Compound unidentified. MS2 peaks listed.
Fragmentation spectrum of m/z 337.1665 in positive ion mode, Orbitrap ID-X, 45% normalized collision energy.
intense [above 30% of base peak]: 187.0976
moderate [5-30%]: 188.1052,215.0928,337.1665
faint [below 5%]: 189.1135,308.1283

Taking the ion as [M+H]+, the neutral mass is 337.1665 - 1.0073 = 336.1592 Da.
Formula: C19H20N4O2, +1.8 ppm, RDBE 12 (one of 23 candidates at 5 ppm).
Observed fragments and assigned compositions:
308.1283 C17H16N4O2+, loss of C2H5
215.0928 C11H11N4O+, loss of C8H10O
189.1135 C10H13N4+, loss of C9H8O2
188.1052 C10H12N4+, loss of C9H9O2
187.0976 C10H11N4+, loss of C9H10O2
Structural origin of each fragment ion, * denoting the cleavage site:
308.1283 *Oc1ccccc1C(=O)NCc1cc(-c2ccncc2)nn1C
215.0928 *C(=O)NCc1cc(-c2ccncc2)nn1C
189.1135 *NCc1cc(-c2ccncc2)nn1C
188.1052 *NCc1cc(-c2ccncc2)nn1C
Identified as CCOc1ccccc1C(=O)NCc1cc(-c2ccncc2)nn1C (molecular formula C19H20N4O2).
